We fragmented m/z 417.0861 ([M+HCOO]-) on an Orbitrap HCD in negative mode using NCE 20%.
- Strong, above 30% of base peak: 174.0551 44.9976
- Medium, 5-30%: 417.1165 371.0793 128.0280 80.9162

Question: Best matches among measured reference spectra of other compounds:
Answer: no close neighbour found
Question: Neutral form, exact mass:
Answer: 372.0877
Question: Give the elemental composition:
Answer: C19H17ClN2O4
Question: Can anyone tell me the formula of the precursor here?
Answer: C20H18ClN2O6-
Question: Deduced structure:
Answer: COc1cccc(-c2cc(CNC(=O)c3cc(Cl)ccc3OC)no2)c1
